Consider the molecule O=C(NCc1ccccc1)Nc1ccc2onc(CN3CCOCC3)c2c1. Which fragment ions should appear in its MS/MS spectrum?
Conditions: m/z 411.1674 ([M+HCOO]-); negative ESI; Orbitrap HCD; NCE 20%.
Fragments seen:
- dominant [over 30%]: 265.086 / 365.162
- intermediate [5 to 30%]: 132.033 / 44.998
- minor [up to 5%]: 232.109
